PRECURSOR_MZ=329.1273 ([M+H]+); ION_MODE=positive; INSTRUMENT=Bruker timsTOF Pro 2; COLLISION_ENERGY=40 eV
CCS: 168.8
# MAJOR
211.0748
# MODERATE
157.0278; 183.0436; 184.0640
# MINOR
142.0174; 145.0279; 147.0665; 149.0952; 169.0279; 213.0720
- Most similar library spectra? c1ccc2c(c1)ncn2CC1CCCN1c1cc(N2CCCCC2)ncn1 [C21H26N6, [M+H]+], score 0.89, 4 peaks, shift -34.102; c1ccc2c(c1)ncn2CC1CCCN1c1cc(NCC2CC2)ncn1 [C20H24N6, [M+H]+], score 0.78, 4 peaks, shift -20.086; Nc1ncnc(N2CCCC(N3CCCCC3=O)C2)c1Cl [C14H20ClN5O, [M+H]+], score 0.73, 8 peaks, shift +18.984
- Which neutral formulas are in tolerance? C16H17ClN6 (-0.9 ppm), C13H23ClF2N2OS (+3.8 ppm), C12H23F2N2O2PS (+4.4 ppm), C14H16N8S (-5.6 ppm), C11H17FN8OS (-9.1 ppm); 60 CHNOPSFCl formulas within 10 ppm
- Write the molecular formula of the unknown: C16H17ClN6
- SMILES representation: Nc1ncnc(N2CCCC2Cn2cnc3ccccc32)c1Cl
